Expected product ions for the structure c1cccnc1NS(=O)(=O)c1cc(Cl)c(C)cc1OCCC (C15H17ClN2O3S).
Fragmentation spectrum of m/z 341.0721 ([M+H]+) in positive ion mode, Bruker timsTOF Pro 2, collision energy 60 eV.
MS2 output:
77.039:315, 78.035:342, 93.046:151, 94.053:230
95.061:999, 97.011:251, 99.000:137, 107.050:179
108.004:94, 109.011:138, 110.019:143, 112.008:625
126.014:95, 129.011:191, 142.019:103, 144.988:229
160.983:315, 184.983:96, 198.080:97
Ion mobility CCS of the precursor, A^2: 176.3
